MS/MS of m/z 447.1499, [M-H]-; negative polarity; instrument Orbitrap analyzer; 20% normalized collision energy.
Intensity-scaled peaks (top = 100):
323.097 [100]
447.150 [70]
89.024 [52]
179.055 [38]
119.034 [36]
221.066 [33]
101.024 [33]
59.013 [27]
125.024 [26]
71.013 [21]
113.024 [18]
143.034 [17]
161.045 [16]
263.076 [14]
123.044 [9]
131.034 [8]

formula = C19H28O12
name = Orcinol gentiobioside
smiles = Cc1cc(O)cc(OC2OC(COC3OC(CO)C(O)C(O)C3O)C(O)C(O)C2O)c1
